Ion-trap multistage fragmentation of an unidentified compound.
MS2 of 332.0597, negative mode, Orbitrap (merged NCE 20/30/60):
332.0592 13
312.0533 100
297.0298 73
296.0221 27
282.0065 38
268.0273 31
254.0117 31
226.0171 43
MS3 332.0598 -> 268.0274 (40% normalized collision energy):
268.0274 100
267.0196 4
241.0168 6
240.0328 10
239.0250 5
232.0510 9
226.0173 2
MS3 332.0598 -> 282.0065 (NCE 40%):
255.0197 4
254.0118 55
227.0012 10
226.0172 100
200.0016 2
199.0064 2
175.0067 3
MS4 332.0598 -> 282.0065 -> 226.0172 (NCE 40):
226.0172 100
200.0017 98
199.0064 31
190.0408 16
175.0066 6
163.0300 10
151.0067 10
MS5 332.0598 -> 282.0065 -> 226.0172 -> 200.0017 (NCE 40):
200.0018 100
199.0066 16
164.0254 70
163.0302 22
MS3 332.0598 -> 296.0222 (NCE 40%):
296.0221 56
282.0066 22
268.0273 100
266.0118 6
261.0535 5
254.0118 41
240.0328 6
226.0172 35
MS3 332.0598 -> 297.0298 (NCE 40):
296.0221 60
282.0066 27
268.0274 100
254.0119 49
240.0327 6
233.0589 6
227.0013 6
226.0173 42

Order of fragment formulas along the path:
C16H12ClFN3O2- -(C2H5FO)-> C14H7ClN3O-
C16H12ClFN3O2- -(C2H7F)-> C14H5ClN3O2- -(C2O2)-> C12H5ClN3- -(C2H2)-> C10H3ClN3-
C16H12ClFN3O2- -(CH5F)-> C15H7ClN3O2-
C16H12ClFN3O2- -(CH4F)-> C15H8ClN3O2-
Adduct	[M-H]-
Formula	C16H13ClFN3O2
Smiles	c12cc(OC)c(OC)cc1ncnc2Nc1ccc(Cl)cc1F
